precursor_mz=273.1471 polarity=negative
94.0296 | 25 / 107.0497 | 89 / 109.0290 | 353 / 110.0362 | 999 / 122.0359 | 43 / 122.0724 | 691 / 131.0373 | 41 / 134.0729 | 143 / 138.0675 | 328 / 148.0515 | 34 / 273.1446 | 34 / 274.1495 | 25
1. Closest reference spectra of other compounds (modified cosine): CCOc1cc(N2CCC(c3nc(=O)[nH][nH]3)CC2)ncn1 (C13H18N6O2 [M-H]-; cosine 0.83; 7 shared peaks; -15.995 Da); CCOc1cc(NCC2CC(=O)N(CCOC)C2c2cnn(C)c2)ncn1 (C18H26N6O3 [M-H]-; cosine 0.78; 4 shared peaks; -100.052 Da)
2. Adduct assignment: [M-H]-
3. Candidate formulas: C13H18N6O (+0.6 ppm), C12H22N2O5 (+5.5 ppm), C15H24F2S (-8.4 ppm); 14 CHNOPSFCl formulas within 10 ppm
4. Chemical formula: C13H18N6O
5. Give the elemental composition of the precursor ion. C13H17N6O-
6. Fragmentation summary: 138.0675 C6H8N3O-; 122.0724 C6H8N3-; 110.0362 C4H4N3O-
7. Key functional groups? piperidine, pyrimidine
8. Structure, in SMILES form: c1(C2CCN(c3cc(OCC)ncn3)CC2)nnc[nH]1
9. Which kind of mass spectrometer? Bruker timsTOF Pro 2
10. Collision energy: 40 eV
11. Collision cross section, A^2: 183.8
